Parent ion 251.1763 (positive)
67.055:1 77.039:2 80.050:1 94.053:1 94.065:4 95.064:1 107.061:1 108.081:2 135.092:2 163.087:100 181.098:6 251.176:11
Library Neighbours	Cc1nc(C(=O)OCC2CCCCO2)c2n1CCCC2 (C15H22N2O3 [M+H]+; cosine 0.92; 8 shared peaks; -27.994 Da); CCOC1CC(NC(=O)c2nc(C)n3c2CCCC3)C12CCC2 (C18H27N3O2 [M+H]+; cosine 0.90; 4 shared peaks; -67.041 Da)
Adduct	[M+H]+
Formula	C14H22N2O2
Fragments	181.098 C9H13N2O2+; 163.087 C9H11N2O+
Rdbe	5
Name	2,2-dimethylpropyl 3-methyl-5H,6H,7H,8H-imidazo[1,5-a]pyridine-1-carboxylate
Smiles	Cc1nc(C(=O)OCC(C)(C)C)c2n1CCCC2
Instrument	Bruker timsTOF Pro 2
Collision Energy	stepped 20/40/60 eV
Ccs	163.1
